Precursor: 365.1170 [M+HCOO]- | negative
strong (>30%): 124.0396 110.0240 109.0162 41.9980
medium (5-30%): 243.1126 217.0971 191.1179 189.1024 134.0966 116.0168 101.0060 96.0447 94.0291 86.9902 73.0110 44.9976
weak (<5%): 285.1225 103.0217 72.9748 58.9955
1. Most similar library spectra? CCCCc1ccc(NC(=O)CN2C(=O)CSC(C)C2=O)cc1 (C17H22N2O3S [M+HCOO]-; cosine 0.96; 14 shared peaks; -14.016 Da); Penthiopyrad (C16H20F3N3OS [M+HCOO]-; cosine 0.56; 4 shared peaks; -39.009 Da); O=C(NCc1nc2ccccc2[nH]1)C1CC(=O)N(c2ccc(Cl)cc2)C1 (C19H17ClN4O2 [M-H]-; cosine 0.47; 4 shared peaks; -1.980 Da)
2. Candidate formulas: C9H14F6N6 (+1.2 ppm), C16H20N2O3S (-2.1 ppm), C14H14F2N6O (-2.9 ppm); 30 CHNOPSFCl formulas within 5 ppm
3. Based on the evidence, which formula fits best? C16H20N2O3S
4. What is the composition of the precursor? C17H21N2O5S-
5. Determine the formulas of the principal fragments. 189.1024 C11H13N2O-, 124.0396 C6H6NO2-, 110.0240 C5H4NO2-, 109.0162 C5H3NO2-, 41.9980 CNO-
6. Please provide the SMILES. Cc1cc(C)c(NC(=O)CN2C(=O)CSC(C)C2=O)c(C)c1
7. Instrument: Orbitrap ID-X
8. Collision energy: NCE 60%
